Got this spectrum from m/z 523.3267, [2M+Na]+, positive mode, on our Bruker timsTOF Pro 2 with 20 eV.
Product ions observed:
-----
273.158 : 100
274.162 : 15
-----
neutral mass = 250.1681
formula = C14H22N2O2
fragments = 273.158 C14H22N2NaO2+
